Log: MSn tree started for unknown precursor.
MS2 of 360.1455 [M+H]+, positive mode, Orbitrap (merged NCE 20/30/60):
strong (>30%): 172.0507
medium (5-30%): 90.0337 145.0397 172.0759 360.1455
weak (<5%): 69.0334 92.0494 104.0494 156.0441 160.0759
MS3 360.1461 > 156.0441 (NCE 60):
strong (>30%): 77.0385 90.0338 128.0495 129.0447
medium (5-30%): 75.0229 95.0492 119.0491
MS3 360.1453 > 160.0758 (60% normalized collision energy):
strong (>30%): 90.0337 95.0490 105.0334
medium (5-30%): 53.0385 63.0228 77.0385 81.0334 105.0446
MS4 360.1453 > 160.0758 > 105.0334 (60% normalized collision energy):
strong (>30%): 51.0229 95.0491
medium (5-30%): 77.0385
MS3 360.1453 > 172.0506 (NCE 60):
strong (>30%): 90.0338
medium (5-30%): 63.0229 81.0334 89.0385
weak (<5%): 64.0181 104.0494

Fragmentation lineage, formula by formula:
C20H18N5O2+ -(C10H12N4O)-> C10H6NO+
C20H18N5O2+ -(C10H8N4O)-> C10H10NO+ -(C3H5N)-> C7H5O+
C20H18N5O2+ -(C11H12N2O)-> C9H6N3O+
1. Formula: C20H17N5O2
2. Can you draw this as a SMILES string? O=C(NCCc1coc(-c2ccccc2)n1)c1ccccc1-n1cncn1
